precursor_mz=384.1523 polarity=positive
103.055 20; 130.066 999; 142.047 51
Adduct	[M+H]+
Candidate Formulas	C21H19F2N3O2 (+1.3 ppm), C15H21N5O7 (+2.4 ppm), C13H23F6N3OS (-4.1 ppm); 52 CHNOPSFCl formulas within 5 ppm
Formula	C21H19F2N3O2
Fragments	142.047 C7H6F2N+; 130.066 C9H8N+
Smiles	c1c(CN(C)C(=O)C2CC(=O)N(c3c(F)cccc3F)C2)[nH]c2ccccc12
Name	1-(2,6-difluorophenyl)-N-[(1H-indol-2-yl)methyl]-N-methyl-5-oxopyrrolidine-3-carboxamide
Instrument	Orbitrap ID-X
Collision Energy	60% (normalized)
